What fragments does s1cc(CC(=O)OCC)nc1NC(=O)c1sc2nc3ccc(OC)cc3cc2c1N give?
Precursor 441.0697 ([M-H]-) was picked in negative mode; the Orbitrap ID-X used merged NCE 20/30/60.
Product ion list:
mz,intensity
214.021,100
441.069,65
297.045,65
229.044,60
361.040,32
185.039,21
239.016,21
57.975,19
346.018,14
138.997,14
254.040,13
282.023,13
